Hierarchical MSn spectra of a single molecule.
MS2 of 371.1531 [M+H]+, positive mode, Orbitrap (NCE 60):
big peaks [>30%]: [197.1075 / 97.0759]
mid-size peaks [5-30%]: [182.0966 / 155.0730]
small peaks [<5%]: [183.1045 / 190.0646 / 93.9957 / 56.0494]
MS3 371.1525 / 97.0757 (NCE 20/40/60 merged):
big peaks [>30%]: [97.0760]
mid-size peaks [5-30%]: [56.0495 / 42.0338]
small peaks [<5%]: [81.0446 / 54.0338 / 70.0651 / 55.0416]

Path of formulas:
C19H23N4O2S+, minus C14H14N2O2S gives C5H9N2+
1. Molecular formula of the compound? C19H22N4O2S
2. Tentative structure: Cc1cnn(C)c1S(=O)(=O)N(C)C(C)c1cccc(-c2ccncc2)c1
